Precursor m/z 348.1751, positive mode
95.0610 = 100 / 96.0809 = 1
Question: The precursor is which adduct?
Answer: [M+H]+
Question: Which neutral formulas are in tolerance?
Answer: C15H26FN3O3S (-0.2 ppm), C18H25N3O2S (+3.1 ppm), C16H27FNO4P (+4.8 ppm), C18H22FN3O3 (+9.5 ppm); 48 CHNOPSFCl formulas within 10 ppm
Question: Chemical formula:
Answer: C18H25N3O2S
Question: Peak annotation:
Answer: 95.0610 C5H7N2+
Question: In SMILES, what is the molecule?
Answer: Cc1ccc(S(=O)(=O)C2CCCCC2NCc2cnn(C)c2)cc1
Question: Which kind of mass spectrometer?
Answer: Bruker timsTOF Pro 2
Question: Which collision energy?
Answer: 40 eV
Question: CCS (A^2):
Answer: 185.3
